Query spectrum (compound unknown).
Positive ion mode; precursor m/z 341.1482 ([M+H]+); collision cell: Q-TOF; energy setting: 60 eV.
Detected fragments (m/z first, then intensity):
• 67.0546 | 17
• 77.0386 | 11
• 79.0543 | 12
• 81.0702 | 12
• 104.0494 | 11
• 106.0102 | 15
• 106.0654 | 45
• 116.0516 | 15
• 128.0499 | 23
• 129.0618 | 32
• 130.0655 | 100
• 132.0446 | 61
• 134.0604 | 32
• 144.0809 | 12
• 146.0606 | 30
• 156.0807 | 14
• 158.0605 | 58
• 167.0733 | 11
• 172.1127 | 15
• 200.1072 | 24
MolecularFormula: C17H19F3N2O2
Connectivity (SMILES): O=C(CC(=O)N1CC2(CCCC2)c2ccccc21)NCC(F)(F)F
